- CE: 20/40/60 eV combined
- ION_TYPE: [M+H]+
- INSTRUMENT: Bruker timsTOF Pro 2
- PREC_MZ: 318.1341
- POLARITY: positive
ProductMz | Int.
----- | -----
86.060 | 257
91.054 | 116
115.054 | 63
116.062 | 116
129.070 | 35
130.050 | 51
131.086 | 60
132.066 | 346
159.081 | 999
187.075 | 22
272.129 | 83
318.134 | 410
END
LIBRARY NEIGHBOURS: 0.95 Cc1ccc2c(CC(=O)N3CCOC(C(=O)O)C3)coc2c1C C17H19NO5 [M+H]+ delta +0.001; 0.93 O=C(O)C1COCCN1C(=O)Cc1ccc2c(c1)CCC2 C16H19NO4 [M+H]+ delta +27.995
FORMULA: C17H19NO5
NAME: 4-[2-(5,6-dimethyl-1-benzofuran-3-yl)acetyl]morpholine-2-carboxylic acid
SMILES: Cc1cc2occ(CC(=O)N3CCOC(C(=O)O)C3)c2cc1C
